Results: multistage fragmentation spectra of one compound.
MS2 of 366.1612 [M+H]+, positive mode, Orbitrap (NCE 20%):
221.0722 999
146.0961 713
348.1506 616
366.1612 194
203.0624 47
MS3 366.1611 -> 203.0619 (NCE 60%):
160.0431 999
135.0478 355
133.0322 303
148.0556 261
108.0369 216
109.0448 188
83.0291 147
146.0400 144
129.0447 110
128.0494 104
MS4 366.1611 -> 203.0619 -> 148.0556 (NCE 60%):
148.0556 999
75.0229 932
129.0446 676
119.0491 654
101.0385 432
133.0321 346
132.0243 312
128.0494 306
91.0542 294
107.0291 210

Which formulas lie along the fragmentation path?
C21H21FN3O2+ -(C10H13NO)-> C11H8FN2O+ -(C2HNO)-> C9H7FN+
Anyone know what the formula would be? C21H20FN3O2
Candidate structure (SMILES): Cc1cc(F)ccc1-n1ccc(C(=O)N2CCc3ccccc3C2CO)n1
